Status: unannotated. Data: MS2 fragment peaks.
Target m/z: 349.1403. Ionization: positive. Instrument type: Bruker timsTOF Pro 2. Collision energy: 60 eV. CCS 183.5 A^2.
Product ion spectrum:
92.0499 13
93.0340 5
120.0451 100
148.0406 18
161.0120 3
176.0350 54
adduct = [M+H]+
precursor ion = C17H21N2O6+
formula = C17H20N2O6
rdbe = 9
groups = ester, amide, alcohol, methoxy, benzene ring, piperidine
smiles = O=C(c1cccc2c1oc(=O)n2C)N1CCC(C(O)C(=O)OC)CC1
